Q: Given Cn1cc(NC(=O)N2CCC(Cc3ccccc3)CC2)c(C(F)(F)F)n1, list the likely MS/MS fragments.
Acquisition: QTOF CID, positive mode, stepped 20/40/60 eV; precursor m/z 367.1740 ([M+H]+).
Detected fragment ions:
'347.169': 100 "C18H21F2N4O+" / '91.055': 46 "C7H7+" / '327.162': 40 "C18H20FN4O+" / '172.032': 36 "C6H4F2N3O+" / '367.174': 27 "C18H22F3N4O+" / '117.070': 22 "C9H9+" / '131.086': 6 "C10H11+" / '176.144': 6 "C12H18N+"
CCS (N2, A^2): 188.7
